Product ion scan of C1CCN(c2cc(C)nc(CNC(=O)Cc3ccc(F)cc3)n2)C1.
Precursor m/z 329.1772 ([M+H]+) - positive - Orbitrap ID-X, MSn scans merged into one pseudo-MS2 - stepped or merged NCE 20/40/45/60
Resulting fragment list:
329.177; I=1000 (C18H22FN4O+)
193.145; I=769 (C10H17N4+)
70.065; I=380 (C4H8N+)
177.126; I=318 (C10H15N3+)
148.087; I=177 (C8H10N3+)
109.045; I=168 (C7H6F+)
164.118; I=109 (C9H14N3+)
107.060; I=104 (C6H7N2+)
